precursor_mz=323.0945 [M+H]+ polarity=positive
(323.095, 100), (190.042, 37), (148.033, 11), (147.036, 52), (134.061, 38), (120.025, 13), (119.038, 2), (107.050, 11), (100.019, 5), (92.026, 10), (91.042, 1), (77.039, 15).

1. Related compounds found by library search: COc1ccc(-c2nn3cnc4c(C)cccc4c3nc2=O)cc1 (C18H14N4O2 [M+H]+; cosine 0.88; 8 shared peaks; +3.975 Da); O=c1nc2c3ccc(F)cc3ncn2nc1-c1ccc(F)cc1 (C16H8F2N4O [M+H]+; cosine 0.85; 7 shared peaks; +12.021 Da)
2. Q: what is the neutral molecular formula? C17H11FN4O2
3. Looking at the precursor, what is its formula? C17H12FN4O2+
4. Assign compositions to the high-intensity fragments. 107.050 C7H7O+
5. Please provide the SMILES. COc1ccc(-c2nn3cnc4cc(F)ccc4c3nc2=O)cc1
6. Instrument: Bruker timsTOF Pro 2
7. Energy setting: 20/40/60 eV combined
8. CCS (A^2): 169.1
